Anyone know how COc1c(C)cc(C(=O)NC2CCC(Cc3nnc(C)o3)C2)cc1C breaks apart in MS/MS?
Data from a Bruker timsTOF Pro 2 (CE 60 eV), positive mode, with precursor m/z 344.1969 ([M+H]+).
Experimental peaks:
# tall (>30%)
79.0541 / 105.0701 / 163.0757
# medium (5-30%)
77.0384 / 91.0544 / 103.0545 / 115.0544 / 120.0573
Ion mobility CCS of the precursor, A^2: 184.3
